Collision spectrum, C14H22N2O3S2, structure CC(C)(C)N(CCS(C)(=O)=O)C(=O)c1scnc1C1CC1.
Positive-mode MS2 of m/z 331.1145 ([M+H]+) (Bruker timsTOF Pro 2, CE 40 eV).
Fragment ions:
strong (>30%): 97.011 124.022 152.017
medium (5-30%): 126.037 154.013 195.059
weak (<5%): 80.050 98.007 99.007 126.018 138.038 139.046 275.052
